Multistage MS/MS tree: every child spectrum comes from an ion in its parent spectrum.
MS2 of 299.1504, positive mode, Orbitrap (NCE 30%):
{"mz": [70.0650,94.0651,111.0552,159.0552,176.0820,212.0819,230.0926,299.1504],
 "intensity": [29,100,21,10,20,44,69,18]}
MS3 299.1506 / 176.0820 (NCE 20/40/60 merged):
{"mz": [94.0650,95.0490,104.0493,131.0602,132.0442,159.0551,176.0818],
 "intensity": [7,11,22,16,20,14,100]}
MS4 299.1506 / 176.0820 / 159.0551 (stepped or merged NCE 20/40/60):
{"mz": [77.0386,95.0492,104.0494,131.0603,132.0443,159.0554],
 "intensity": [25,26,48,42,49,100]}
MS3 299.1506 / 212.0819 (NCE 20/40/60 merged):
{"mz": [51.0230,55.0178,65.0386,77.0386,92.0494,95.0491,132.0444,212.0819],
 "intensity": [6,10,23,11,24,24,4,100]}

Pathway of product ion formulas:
C16H19N4O2+, minus C7H9NO gives C9H10N3O+, minus H3N gives C9H7N2O+
C16H19N4O2+, minus C4H9NO gives C12H10N3O+
{"adduct": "[M+H]+", "formula": "C16H18N4O2", "smiles": "O=C(Cc1noc(C2CC23CCNC3)n1)Nc1ccccc1"}
